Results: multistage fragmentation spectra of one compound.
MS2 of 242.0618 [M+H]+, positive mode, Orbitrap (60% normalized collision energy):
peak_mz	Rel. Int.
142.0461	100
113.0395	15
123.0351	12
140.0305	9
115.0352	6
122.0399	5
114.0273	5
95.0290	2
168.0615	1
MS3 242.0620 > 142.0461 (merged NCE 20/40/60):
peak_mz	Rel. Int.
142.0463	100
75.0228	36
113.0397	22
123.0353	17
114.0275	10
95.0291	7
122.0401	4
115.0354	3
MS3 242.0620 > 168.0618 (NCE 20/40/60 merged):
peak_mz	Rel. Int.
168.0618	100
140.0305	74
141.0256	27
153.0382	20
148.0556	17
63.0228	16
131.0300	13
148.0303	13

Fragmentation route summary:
C11H10F2NO3+ -(C4H4O3)-> C7H6F2N+
C11H10F2NO3+ -(C2H2O3)-> C9H8F2N+
- What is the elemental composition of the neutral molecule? C11H9F2NO3
- Output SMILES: N1(c2ccc(F)cc2F)CC(C(=O)O)CC1=O
- Proper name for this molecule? 1-(2,4-difluorophenyl)-5-oxopyrrolidine-3-carboxylic acid
